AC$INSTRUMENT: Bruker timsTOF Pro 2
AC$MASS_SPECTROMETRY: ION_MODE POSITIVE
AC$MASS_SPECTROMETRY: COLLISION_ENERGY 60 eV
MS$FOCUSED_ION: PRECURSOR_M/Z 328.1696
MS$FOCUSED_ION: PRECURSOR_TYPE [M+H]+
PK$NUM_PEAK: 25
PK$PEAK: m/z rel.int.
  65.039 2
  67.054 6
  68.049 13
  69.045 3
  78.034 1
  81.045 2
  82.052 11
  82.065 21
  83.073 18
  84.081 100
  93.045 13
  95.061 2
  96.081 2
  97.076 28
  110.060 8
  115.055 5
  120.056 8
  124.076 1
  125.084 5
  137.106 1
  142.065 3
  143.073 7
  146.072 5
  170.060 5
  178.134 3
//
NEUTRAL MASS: 327.1617
PRECURSOR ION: C15H26N3O3S+
FRAGMENTS: 97.076 C5H9N2+; 84.081 C5H10N+; 82.065 C5H8N+
DIAGNOSTIC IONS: 84.081 = tetrahydropyridinium (piperidine type)
FORMULA: C15H25N3O3S
RDBE: 5
GROUPS: amide; piperidine; imidazole
SMILES: CCCS(=O)(=O)CC(=O)N1CCCC(n2ccnc2CC)C1
NAME: 1-[3-(2-ethyl-1H-imidazol-1-yl)piperidin-1-yl]-2-(propane-1-sulfonyl)ethan-1-one
